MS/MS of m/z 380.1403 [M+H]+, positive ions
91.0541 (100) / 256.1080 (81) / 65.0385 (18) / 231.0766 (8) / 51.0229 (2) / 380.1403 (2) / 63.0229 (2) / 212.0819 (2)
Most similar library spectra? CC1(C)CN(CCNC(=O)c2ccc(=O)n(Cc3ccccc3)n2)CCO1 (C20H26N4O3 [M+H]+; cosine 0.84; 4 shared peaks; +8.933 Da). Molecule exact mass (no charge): 379.1332. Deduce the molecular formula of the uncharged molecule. C21H18FN3O3. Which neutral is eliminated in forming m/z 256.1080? C7H5FO. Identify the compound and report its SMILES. O=C(c1cnc(OCc2ccccc2)cn1)N1CCOc2cccc(F)c2C1. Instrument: Orbitrap ID-X, MSn scans merged into one pseudo-MS2. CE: stepped or merged NCE 20/30/40/60.
